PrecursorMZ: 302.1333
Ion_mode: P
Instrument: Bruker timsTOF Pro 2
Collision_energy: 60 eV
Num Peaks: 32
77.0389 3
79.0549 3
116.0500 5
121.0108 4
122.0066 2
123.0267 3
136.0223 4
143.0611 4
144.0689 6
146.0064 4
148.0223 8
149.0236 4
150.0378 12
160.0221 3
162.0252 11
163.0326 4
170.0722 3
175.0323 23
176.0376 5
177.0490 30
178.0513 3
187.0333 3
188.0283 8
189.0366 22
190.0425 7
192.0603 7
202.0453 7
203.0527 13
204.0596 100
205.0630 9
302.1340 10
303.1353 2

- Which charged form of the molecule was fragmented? [M+H]+
- Elemental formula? C16H19N3OS
- Any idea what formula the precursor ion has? C16H20N3OS+
- Annotate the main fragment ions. 204.0596 C10H10N3S+; 202.0453 C10H8N3S+; 192.0603 C9H10N3S+; 188.0283 C9H6N3S+; 177.0490 C9H9N2S+; 175.0323 C9H7N2S+; 163.0326 C8H7N2S+; 162.0252 C8H6N2S+
- Resolved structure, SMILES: c1nc(N2CCC3(CCOC3)C2)c2c3c(sc2n1)CCC3
